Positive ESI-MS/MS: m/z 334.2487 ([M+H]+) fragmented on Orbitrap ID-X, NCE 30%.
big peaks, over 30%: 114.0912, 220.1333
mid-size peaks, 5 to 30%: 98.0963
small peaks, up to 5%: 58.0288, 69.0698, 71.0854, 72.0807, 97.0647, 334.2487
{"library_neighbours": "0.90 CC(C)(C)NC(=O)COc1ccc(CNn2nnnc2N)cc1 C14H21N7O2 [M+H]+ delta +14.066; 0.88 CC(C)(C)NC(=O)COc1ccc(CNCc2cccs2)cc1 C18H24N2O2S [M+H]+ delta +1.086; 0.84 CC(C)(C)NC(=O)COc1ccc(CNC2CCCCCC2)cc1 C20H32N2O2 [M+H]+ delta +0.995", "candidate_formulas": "C19H31N3O2 (-0.6 ppm), C14H32ClN7 (+2.0 ppm), C12H28FN9O (+4.0 ppm), C16H32FN3O3 (-4.0 ppm); 5 CHNOPSFCl formulas within 5 ppm", "formula": "C19H31N3O2", "fragments": "220.1333 C13H18NO2+; 114.0912 C6H12NO+; 98.0963 C6H12N+", "smiles": "CC(C)(C)NC(=O)COc1ccc(CNCC2CCNCC2)cc1", "name": "N-tert-butyl-2-(4-{[(piperidin-4-ylmethyl)amino]methyl}phenoxy)acetamide"}
